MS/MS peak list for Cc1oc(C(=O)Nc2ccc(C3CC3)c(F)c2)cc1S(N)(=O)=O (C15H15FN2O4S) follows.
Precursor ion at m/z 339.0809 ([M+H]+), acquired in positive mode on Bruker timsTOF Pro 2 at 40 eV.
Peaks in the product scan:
79.019|51
95.086|34
103.055|44
123.009|66
123.060|37 <C8H8F+>
132.057|54
144.996|61 <C5H5O3S+>
150.072|106 <C9H9FN+>
170.975|343 <C6H3O4S+>
186.103|50
188.002|999 <C6H6NO4S+>
339.081|68 <C15H16FN2O4S+>
CCS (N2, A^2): 184.4
